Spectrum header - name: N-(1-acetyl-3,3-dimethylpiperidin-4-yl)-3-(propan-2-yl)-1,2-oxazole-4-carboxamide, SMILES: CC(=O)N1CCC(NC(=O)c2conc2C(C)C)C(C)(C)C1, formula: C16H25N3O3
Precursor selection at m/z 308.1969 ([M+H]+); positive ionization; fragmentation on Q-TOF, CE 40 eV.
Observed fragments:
154.1231=3 (C9H16NO+)
112.1126=100 (C7H14N+)
96.0085=16 (C4H2NO2+)
95.0862=3 (C7H11+)
83.0861=17 (C6H11+)
70.0657=7 (C4H8N+)
68.0138=9 (C3H2NO+)
